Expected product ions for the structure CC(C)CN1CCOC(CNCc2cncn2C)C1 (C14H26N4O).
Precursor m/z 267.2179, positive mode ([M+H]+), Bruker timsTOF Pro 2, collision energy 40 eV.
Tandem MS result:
83.061 <28> C4H7N2+;
86.061 <2> C4H8NO+;
95.061 <100> C5H7N2+;
142.123 <6> C8H16NO+
